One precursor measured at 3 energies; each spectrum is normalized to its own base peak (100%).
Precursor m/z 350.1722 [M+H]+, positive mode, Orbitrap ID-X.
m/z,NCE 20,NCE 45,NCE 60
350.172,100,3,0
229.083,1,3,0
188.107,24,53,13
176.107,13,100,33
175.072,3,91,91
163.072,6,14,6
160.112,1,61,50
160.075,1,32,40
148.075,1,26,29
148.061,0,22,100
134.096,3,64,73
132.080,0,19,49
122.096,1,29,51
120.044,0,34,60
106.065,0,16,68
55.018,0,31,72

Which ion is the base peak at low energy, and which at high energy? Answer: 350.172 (C18H20N7O+) and 148.061 (C6H6N5+), respectively.
Which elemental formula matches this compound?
C18H19N7O
Q: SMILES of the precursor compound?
CCN(C(=O)C1CN(c2cc(-n3cncn3)ncn2)C1)c1ccccc1
